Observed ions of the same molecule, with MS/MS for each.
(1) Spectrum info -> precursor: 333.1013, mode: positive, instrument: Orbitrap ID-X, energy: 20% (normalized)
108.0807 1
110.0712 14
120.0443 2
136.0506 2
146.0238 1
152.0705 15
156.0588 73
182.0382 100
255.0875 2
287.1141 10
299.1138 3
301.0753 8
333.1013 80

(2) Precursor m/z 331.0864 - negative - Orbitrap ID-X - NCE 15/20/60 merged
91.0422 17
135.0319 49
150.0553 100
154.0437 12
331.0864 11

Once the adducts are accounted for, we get 332.0940 from 333.1013 as [M+H]+; 332.0937 from 331.0864 as [M-H]-.
Elemental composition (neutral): C15H16N4O3S. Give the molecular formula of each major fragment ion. from the [M-H]- precursor, 154.0437 C6H8N3S-; 150.0553 C8H8NO2-; 135.0319 C5H3N4O-; 91.0422 C6H5N-. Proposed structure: COC(=O)c1ccc(NC(=O)Nc2c3c(nn2C)CSC3)cc1. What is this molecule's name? methyl 4-{[(2-methyl-2,6-dihydro-4H-thieno[3,4-c]pyrazol-3-yl)carbamoyl]amino}benzoate.
